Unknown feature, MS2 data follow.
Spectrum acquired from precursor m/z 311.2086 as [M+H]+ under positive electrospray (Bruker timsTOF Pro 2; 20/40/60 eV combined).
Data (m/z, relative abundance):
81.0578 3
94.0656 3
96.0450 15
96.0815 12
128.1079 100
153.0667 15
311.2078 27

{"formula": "C15H26N4O3", "smiles": "COC1CC(CN(C)Cc2cn(C)c(=O)n(C)c2=O)N(C)C1"}
